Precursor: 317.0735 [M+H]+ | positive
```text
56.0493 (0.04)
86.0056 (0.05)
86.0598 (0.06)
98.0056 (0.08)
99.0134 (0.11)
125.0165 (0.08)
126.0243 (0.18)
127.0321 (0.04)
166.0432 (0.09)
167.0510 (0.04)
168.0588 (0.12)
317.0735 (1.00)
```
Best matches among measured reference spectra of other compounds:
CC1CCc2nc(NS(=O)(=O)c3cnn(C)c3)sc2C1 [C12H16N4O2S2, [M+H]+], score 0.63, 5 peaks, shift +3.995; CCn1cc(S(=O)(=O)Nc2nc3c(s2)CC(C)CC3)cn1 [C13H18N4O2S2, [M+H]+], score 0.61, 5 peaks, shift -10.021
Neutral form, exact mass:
316.0664
Which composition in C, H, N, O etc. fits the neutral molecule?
C11H16N4O3S2
Label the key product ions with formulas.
168.0588 C7H10N3S+; 167.0510 C7H9N3S+; 166.0432 C7H8N3S+; 86.0598 C4H8NO+; 86.0056 C3H4NS+; 56.0493 C3H6N+
Which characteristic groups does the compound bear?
sulfonamide, morpholine, imidazole
What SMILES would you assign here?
CCc1nc2sc(C)nn2c1S(=O)(=O)N1CCOCC1
Identify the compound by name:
4-({6-ETHYL-2-METHYLIMIDAZO[2,1-B][1,3,4]THIADIAZOL-5-YL}SULFONYL)MORPHOLINE
Which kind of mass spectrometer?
Orbitrap ID-X
CE:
stepped or merged NCE 20/45/60
